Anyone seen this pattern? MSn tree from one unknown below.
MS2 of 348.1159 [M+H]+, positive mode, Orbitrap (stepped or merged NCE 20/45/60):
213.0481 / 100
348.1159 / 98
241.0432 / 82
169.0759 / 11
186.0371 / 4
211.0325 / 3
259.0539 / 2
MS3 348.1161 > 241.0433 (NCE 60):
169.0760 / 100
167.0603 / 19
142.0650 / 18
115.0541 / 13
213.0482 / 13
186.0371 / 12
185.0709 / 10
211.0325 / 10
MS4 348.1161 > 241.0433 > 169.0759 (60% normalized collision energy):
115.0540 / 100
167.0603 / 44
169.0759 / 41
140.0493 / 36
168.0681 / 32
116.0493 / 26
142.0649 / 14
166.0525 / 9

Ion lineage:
C20H18N3OS+ -(C7H9N)-> C13H9N2OS+
- Composition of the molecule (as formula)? C20H17N3OS
- What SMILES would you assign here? Cc1cccc2cc3c(N)c(C(=O)NCc4ccccc4)sc3nc12
- Library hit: 3-amino-8-methyl-N-(phenylmethyl)thieno[2,3-b]quinoline-2-carboxamide
